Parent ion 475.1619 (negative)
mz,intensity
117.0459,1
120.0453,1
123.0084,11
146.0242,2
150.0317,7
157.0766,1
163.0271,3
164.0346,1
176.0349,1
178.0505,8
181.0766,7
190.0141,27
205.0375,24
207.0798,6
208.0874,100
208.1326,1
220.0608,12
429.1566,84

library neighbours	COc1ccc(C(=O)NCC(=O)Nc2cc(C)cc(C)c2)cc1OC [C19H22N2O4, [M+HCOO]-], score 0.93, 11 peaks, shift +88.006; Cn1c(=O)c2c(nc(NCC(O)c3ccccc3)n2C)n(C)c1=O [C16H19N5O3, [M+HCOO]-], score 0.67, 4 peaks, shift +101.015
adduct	[M+HCOO]-
candidate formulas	C24H22N4O4 (-0.9 ppm), C18H30Cl2F6 (+1.9 ppm), C15H21F3N10S (+3.1 ppm), C17H28F2O10 (-3.2 ppm), C23H25F2N2O2P (+3.5 ppm); 92 CHNOPSFCl formulas within 5 ppm
formula	C24H22N4O4
precursor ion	C25H23N4O6-
smiles	n1cn(-c2ccc(NC(=O)CNC(=O)c3ccc(OC)c(OC)c3)cc2)c2ccccc12
instrument	Orbitrap ID-X
collision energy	stepped or merged NCE 15/20/60
